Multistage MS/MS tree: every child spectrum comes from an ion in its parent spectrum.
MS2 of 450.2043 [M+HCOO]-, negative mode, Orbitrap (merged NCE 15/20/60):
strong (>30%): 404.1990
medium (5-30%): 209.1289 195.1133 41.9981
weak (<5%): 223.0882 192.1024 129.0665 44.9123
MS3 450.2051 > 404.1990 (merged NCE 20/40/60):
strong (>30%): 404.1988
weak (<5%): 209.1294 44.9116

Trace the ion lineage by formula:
C22H29FN3O6- -(CH2O2)-> C21H27FN3O4-
Write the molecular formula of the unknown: C21H28FN3O4. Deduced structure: CC1CC(C)CC2(C1)NC(=O)N(CC(=O)NC(C)C(O)c1ccc(F)cc1)C2=O.
